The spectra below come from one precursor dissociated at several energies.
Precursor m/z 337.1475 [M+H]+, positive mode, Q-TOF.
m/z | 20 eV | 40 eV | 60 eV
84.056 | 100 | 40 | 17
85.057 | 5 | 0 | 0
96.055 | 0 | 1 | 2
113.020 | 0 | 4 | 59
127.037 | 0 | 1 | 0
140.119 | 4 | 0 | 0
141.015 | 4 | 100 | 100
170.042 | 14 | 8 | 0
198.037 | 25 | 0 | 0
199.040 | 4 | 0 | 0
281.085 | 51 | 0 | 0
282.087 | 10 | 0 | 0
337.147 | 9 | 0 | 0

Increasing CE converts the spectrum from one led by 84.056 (C3H6N3+) to one led by 141.015 (C7H3F2O+).
- Major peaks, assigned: 281.085 C12H11F2N4O2+; 198.037 C9H6F2NO2+; 170.042 C8H6F2NO+; 141.015 C7H3F2O+; 113.020 C6H3F2+; 84.056 C3H6N3+
- Predicted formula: C16H18F2N4O2
- Report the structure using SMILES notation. CC(C)(C)n1cc(NC(=O)CNC(=O)c2cc(F)cc(F)c2)cn1
